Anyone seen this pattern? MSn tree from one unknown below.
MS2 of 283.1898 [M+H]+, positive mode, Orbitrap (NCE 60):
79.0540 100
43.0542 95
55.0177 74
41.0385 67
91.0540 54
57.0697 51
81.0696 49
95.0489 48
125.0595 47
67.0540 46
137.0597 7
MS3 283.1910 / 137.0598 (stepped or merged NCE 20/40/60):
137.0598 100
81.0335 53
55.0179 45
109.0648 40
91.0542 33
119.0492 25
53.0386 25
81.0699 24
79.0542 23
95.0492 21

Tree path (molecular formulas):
C16H27O4+, minus C8H18O2 gives C8H9O2+
Q: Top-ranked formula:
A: C16H26O4
Q: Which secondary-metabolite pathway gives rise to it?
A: Polyketides / Meroterpenoids
Q: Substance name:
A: Koninginin E
Q: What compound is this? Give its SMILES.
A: CCCCCCC(O)C1CCC2=C(O1)C(O)CCC2=O
